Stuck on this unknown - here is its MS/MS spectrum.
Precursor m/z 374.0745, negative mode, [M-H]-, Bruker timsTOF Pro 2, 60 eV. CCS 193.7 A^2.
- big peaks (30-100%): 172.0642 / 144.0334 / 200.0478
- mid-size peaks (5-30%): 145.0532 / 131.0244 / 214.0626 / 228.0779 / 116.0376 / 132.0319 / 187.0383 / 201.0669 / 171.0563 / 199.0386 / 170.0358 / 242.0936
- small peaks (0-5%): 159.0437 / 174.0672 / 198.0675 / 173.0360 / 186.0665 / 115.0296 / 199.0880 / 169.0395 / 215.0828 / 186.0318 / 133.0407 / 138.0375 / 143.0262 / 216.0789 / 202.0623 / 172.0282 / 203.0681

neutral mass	375.0808
precursor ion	C18H17ClN3O2S-
fragments	242.0936 C13H12N3O2-; 228.0779 C12H10N3O2-; 214.0626 C11H8N3O2-; 201.0669 C11H9N2O2-; 174.0672 C9H8N3O-; 171.0563 C10H7N2O-; 131.0244 C7H3N2O-; 116.0376 C7H4N2-
formula	C18H18ClN3O2S
rdbe	11
groups	amide, benzene ring, thiophene, imidazole, aryl chloride
name	N-[(5-chlorothiophen-2-yl)methyl]-3-cyclopropyl-N-ethyl-2-oxo-2,3-dihydro-1H-1,3-benzodiazole-5-carboxamide
smiles	CCN(Cc1ccc(Cl)s1)C(=O)c1ccc2[nH]c(=O)n(C3CC3)c2c1
